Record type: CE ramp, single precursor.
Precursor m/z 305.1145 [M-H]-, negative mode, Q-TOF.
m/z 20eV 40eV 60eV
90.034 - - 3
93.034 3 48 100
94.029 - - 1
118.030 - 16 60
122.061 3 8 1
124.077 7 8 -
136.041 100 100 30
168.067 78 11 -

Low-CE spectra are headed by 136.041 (C7H6NO2-); high-CE spectra are headed by 93.034 (C6H5O-).
Q: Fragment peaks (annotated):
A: 168.067 C8H10NO3-, 136.041 C7H6NO2-, 118.030 C7H4NO-, 93.034 C6H5O-
Q: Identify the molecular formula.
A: C15H18N2O5
Q: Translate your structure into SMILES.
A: NC(=O)c1ccc(OCCC(=O)N2CCCC2C(=O)O)cc1
